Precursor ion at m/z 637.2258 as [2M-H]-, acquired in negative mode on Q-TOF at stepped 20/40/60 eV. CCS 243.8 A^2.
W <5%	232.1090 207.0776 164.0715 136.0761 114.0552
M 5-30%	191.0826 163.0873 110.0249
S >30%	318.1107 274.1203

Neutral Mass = 319.1168
Precursor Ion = C30H33N6O10-
Fragments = 318.1107 C15H16N3O5-; 274.1203 C14H16N3O3-; 191.0826 C10H11N2O2-
Formula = C15H17N3O5
Rdbe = 9
Groups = carboxylic acid, amide, furan
Smiles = c1cc(C(=O)O)oc1C(=O)NC(c1nc(C2CC2)no1)C(C)C
